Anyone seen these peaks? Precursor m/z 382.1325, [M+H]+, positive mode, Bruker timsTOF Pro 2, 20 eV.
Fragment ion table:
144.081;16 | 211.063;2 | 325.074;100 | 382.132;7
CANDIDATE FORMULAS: C21H20ClN3O2 (+2.1 ppm), C12H21F5N3O3P (+3.0 ppm), C18H24Cl2F3N (+3.8 ppm), C16H21Cl2N7 (+4.4 ppm), C10H19F4N5O6 (-5.0 ppm); 115 CHNOPSFCl formulas within 10 ppm
FORMULA: C21H20ClN3O2
PRECURSOR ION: C21H21ClN3O2+
SMILES: Cn1cc(CC(=O)Nc2ccc(Cl)c(C(=O)NC3CC3)c2)c2ccccc21
